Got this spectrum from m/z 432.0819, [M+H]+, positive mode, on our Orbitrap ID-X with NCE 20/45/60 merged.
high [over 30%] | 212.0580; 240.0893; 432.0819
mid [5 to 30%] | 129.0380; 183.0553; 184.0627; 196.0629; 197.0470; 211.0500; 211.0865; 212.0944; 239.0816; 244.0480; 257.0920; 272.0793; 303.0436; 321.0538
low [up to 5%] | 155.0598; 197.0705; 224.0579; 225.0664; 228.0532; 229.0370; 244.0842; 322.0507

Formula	C20H15F2N3O4S
Smiles	C(C)N1C(=O)c2cc(S(=O)(=O)Nc3cc(F)ccc3F)ccc2Oc2cccnc21
Name	N-(2,5-difluorophenyl)-11-ethyl-10-oxo-10,11-dihydropyrido[3,2-b][1,4]benzoxazepine-8-sulfonamide
